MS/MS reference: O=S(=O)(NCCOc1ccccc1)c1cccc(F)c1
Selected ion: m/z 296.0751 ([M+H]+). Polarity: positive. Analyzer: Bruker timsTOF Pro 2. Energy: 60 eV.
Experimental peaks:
# abundant
95.030 [C6H4F+]
# less abundant
74.016, 75.024
# low abundance
73.008, 123.036
Ion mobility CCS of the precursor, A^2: 172.4
